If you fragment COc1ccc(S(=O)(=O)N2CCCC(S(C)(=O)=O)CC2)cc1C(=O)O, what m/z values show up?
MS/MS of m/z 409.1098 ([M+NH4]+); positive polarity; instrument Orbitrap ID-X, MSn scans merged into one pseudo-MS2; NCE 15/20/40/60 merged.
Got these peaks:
{64.0307, 10}[C5H4+] {77.0385, 19}[C6H5+] {79.0542, 12}[C6H7+] {95.0491, 29}[C6H7O+] {96.0807, 8}[C6H10N+] {98.0962, 8}[C6H12N+] {120.0205, 8}[C7H4O2+] {123.0440, 22}[C7H7O2+] {134.0362, 21}[C8H6O2+] {135.0441, 59}[C8H7O2+] {136.0155, 13}[C7H4O3+] {151.0390, 100}[C8H7O3+] {167.0340, 19} {199.0059, 33}[C8H7O4S+] {215.0011, 24}[C8H7O5S+] {392.0830, 66}[C15H22NO7S2+].
